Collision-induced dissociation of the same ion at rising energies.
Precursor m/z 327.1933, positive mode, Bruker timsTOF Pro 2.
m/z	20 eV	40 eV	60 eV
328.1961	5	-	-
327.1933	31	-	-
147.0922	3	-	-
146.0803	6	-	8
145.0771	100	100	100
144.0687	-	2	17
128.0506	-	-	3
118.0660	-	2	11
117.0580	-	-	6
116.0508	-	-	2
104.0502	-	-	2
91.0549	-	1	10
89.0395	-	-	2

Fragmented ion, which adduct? [M+H]+
Composition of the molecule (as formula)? C17H22N6O
Top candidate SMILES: n1(C)cc(C2CN(Cc3ccc4c(c3)ncn4C)CC2OC)nn1
